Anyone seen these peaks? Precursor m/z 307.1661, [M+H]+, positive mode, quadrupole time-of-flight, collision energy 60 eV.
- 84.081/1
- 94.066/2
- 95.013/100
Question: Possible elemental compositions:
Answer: C16H22N2O4 (+2.8 ppm), C16H22F4O (-6.1 ppm), C10H23N6O3P (+6.2 ppm), C11H22F4N2O3 (+7.1 ppm), C17H23FN2S (+7.3 ppm); 25 CHNOPSFCl formulas within 10 ppm
Question: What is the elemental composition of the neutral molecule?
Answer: C16H22N2O4
Question: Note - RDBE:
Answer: 7
Question: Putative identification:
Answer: 1-(furan-2-carbonyl)-N-[(oxolan-2-yl)methyl]piperidine-3-carboxamide
Question: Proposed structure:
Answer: O=C(NCC1CCCO1)C1CCCN(C(=O)c2ccco2)C1
